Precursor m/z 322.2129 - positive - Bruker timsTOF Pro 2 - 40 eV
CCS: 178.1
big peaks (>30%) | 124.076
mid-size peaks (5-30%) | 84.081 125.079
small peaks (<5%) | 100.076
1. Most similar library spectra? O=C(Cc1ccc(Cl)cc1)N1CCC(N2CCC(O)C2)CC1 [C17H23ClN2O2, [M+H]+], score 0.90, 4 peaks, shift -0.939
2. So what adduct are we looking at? [M+H]+
3. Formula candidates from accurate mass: C17H27N3O3 (+1.2 ppm), C14H28FN3O4 (-2.4 ppm), C17H30ClF2N (+6.7 ppm); 15 CHNOPSFCl formulas within 10 ppm
4. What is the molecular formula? C17H27N3O3
5. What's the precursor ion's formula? C17H28N3O3+
6. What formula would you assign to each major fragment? 124.076 C7H10NO+; 84.081 C5H10N+
7. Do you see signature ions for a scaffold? 100.076 = methylene-morpholinium, 84.081 = tetrahydropyridinium (piperidine type)
8. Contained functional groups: amide; tertiary amine; piperidine; morpholine
9. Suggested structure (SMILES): CCc1nc(C)c(CN2CCCCC2C(=O)N2CCOCC2)o1
10. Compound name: 4-{1-[(2-ethyl-4-methyl-1,3-oxazol-5-yl)methyl]piperidine-2-carbonyl}morpholine
